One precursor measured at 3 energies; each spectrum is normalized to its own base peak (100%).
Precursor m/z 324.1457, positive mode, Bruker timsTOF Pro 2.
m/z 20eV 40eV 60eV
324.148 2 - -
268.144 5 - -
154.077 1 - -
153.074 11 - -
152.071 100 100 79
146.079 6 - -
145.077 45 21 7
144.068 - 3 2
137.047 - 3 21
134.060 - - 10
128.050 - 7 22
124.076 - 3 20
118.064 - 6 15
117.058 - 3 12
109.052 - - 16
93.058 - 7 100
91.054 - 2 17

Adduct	[M+H]+
Formula	C17H17N5O2
Smiles	CCc1cnccc1C(=O)Nc1ccc(-n2cc(CO)nn2)cc1
Name	3-ethyl-N-{4-[4-(hydroxymethyl)-1H-1,2,3-triazol-1-yl]phenyl}pyridine-4-carboxamide
